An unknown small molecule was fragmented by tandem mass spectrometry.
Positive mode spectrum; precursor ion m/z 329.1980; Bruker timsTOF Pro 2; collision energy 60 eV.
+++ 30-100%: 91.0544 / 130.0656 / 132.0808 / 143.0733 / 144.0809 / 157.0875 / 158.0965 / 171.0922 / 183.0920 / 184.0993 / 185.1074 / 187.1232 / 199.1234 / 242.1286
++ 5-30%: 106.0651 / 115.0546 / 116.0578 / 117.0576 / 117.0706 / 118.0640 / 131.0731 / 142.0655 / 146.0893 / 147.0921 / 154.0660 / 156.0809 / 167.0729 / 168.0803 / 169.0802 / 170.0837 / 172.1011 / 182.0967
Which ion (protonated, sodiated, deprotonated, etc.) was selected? [M+H]+
Can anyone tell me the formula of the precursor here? C18H25N4O2+
Which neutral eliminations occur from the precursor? C4H9NO (morpholine) to 242.1286
Elemental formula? C18H24N4O2
Can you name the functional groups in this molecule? urea; benzene ring; morpholine; pyrazole
Give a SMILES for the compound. C1COCCN1C(=O)NCc1c(C)nn(-c2ccccc2C)c1C
Any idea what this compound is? N-{[3,5-dimethyl-1-(2-methylphenyl)-1H-pyrazol-4-yl]methyl}morpholine-4-carboxamide
